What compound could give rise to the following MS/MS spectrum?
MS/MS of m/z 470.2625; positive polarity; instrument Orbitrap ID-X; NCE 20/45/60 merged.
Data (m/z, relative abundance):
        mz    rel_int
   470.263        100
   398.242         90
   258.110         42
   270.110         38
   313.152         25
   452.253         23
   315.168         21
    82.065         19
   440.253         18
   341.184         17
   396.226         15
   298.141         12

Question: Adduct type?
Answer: [M+H]+
Question: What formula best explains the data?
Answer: C22H31N9O3
Question: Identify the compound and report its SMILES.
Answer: CCn1nc(C2CCN(C(=O)CCO)CC2)nc1-c1cnc(N)c(-c2nnc(C(C)(C)C)o2)n1
